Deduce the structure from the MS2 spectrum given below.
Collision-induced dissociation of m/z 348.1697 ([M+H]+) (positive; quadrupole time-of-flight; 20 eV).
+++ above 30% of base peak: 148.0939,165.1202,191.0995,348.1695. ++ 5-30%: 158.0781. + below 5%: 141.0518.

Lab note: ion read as [M+H]+, so M = 348.1697 - 1.0073 = 347.1624 Da.
49 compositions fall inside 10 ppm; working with C16H21F4N3O (+1.0 ppm; RDBE 6).
Working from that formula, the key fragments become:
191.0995 C8H13F2N2O+, loss of C8H9F2N
165.1202 C7H15F2N2+, loss of C9H7F2NO
158.0781 C8H10F2N+, loss of C8H12F2N2O
148.0939 C7H12F2N+, loss of C9H10F2N2O
The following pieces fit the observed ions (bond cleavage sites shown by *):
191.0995 *C(=O)NC1CCN(CC(F)F)CC1
165.1202 *NC1CCN(CC(F)F)CC1
158.0781 *NCCc1c(F)cccc1F
148.0939 *C1CCN(CC(F)F)CC1
Formula C16H21F4N3O - structure O=C(NCCc1c(F)cccc1F)NC1CCN(CC(F)F)CC1.
